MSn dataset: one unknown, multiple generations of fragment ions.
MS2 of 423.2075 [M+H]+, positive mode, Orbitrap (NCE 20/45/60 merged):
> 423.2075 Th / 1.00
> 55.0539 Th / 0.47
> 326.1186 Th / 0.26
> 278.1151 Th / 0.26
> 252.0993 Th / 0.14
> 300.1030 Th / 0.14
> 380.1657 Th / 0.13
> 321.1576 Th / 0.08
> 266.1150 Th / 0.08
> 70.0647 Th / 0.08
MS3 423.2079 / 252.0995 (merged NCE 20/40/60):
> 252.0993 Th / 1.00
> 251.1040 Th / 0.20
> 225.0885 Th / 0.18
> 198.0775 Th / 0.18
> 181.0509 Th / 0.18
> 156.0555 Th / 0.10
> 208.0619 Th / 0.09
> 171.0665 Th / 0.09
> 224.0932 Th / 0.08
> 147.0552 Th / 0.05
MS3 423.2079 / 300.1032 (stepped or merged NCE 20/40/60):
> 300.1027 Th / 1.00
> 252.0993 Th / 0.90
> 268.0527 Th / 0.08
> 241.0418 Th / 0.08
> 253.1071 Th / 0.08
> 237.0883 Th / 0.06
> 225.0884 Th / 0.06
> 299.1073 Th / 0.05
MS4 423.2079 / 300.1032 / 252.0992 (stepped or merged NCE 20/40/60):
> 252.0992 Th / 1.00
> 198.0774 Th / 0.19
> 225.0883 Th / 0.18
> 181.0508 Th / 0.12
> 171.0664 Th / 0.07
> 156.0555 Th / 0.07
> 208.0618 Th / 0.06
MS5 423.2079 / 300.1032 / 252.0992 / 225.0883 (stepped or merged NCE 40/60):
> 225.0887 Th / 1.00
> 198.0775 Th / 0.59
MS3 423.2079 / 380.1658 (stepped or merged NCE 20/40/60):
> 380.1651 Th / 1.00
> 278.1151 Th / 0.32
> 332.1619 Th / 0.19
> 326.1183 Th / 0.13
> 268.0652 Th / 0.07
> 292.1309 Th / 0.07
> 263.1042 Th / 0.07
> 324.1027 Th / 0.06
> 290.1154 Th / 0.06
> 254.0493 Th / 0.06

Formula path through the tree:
C21H27N8S+, minus C9H17NS gives C12H10N7+
C21H27N8S+, minus C2H5N gives C19H22N7S+
What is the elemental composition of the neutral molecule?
C21H26N8S
Molecular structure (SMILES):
CSc1ccccc1Nc1nc(N2CCNCC2)nc2c(NCC3CC3)ncnc12
What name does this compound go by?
KHK-IN-1
